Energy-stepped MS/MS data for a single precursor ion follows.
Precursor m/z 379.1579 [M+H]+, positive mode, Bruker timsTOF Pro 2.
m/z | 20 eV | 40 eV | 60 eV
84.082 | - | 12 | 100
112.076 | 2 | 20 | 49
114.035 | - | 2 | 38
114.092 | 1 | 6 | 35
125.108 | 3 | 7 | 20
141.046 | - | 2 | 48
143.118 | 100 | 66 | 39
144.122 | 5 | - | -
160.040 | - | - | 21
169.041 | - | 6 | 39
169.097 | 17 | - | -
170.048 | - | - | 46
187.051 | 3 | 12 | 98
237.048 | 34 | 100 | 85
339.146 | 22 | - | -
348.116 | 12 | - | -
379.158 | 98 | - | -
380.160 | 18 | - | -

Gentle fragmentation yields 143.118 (C7H15N2O+) as the main ion, while stronger fragmentation makes 84.082 (C5H10N+) the main ion.
1. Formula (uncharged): C18H20F2N4O3
2. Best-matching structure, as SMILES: CNC(=O)C1CCCN(C(=O)c2c[nH]nc2-c2cccc(OC(F)F)c2)C1
